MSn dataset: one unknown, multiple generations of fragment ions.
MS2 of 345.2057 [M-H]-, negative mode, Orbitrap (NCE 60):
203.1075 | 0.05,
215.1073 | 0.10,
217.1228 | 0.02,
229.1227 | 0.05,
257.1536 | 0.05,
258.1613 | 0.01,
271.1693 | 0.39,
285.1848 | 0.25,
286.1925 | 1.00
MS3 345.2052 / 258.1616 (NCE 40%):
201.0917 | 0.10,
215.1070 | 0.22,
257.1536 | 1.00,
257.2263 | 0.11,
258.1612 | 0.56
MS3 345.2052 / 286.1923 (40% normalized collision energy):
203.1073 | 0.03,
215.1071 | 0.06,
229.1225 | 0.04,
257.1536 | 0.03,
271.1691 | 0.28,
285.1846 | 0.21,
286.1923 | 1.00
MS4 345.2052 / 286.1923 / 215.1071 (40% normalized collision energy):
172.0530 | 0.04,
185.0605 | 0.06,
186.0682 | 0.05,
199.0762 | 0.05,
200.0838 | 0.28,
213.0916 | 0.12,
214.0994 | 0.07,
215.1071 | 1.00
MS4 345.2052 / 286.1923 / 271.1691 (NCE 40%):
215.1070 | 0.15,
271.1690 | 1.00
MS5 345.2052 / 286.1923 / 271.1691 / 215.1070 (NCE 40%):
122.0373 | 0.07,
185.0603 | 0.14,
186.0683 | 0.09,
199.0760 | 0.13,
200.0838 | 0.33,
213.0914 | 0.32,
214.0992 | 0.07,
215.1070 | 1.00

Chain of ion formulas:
C21H29O4-, minus C4H7O2 gives C17H22O2-
C21H29O4-, minus C2H3O2 gives C19H26O2-, minus C5H11 gives C14H15O2-
C21H29O4-, minus C2H3O2 gives C19H26O2-, minus CH3 gives C18H23O2-, minus C4H8 gives C14H15O2-
- What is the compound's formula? C21H30O4
- Chemical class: Lipids and lipid-like molecules > Prenol lipids > Diterpenoids
- What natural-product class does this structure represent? Terpenoids / Diterpenoids / Abietane diterpenoids
- SMILES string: COC(=O)C12CCCC(C)(C)C1CCc1cc(C(C)C)c(O)c(O)c12
- What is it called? Methyl Carnosate
- Main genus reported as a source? Salvia
